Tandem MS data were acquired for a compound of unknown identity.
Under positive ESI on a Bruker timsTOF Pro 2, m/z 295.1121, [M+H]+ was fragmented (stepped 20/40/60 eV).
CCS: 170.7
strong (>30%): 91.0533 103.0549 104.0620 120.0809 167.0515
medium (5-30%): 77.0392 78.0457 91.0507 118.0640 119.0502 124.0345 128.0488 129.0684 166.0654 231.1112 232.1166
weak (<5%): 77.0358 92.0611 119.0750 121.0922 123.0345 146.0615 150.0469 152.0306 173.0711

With [M+H]+ as the ion type, we get M = 295.1121 - 1.0073 = 294.1048.
The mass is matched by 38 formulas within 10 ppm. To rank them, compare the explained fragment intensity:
C14H18N2O3S +3.4 ppm, 96%
C8H19N6O2PS +6.9 ppm, 96%
C10H17F2N4O2P -3.0 ppm, 94%
C12H12F2N6O +2.6 ppm, 93%
Fragment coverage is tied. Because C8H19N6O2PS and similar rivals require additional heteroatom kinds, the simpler C14H18N2O3S is chosen (+3.4 ppm; RDBE 7).
Key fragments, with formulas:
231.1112 C13H15N2O2+, loss of CH4OS
167.0515 C9H11OS+, loss of C5H8N2O2
128.0488 C9H6N+, loss of C5H13NO3S
120.0809 C8H10N+, loss of C6H9NO3S
104.0620 C8H8+, loss of C6H11N2O3S
103.0549 C8H7+, loss of C6H12N2O3S
91.0533 C7H7+, loss of C7H12N2O3S; benzyl/tropylium
78.0457 C6H6+, loss of C8H13N2O3S
77.0392 C6H5+, loss of C8H14N2O3S; phenyl
The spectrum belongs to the C14H18N2O3S compound CS(=O)CC(NC(=O)C(=O)NC1CC1)c1ccccc1.
